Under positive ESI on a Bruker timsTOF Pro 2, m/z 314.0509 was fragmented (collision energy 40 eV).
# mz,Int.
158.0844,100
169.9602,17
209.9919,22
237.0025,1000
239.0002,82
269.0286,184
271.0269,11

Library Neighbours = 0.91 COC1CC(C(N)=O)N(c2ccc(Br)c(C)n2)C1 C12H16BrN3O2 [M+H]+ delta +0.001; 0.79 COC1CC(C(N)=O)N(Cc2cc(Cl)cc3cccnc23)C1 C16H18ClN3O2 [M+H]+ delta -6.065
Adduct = [M+H]+
Formula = C12H16BrN3O2
Fragments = 269.0286 C11H14BrN2O+, 237.0025 C10H10BrN2+, 158.0844 C10H10N2+
Smiles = Brc1cnc(N2CC(OC)CC2C(N)=O)cc1C
